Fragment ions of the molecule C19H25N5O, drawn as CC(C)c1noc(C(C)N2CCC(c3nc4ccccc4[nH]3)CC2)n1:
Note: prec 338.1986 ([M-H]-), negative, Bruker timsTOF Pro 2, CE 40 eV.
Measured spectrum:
mz,intensity
143.061,3
156.070,6
157.076,9
183.093,4
226.135,100
